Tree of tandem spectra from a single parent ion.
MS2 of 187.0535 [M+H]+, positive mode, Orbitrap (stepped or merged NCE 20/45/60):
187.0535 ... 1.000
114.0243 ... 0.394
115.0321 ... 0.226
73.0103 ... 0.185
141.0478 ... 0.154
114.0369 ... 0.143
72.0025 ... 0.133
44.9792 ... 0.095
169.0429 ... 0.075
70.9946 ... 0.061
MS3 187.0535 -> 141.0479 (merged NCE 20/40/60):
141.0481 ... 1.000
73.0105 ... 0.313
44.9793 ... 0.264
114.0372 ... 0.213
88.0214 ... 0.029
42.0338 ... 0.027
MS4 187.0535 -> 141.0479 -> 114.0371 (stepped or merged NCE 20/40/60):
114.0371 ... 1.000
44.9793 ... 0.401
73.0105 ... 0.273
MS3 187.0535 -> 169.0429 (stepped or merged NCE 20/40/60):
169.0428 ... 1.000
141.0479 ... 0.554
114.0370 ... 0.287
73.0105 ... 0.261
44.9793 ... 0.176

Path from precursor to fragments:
C7H11N2O2S+ -(CH2O2)-> C6H9N2S+ -(CHN)-> C5H8NS+
C7H11N2O2S+ -(H2O)-> C7H9N2OS+
Question: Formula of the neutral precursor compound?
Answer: C7H10N2O2S
Question: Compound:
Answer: 2-[(4-methyl-1,3-thiazol-2-yl)amino]propanoic acid
Question: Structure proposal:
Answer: Cc1csc(NC(C)C(=O)O)n1
